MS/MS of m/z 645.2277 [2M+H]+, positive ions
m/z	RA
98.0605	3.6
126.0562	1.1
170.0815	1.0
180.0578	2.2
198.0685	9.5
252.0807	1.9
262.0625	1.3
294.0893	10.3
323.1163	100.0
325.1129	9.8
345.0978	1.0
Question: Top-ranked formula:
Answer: C16H19ClN2O3
Question: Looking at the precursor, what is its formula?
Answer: C32H39Cl2N4O6+
Question: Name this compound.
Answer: 5-[(2S)-2-(4-chlorophenyl)morpholine-4-carbonyl]piperidin-2-one
Question: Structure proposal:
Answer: C1(C(=O)N2CCOC(c3ccc(Cl)cc3)C2)CCC(=O)NC1
Question: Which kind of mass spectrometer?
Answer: Bruker timsTOF Pro 2
Question: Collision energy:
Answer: stepped 20/40/60 eV
Question: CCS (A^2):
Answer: 243.1
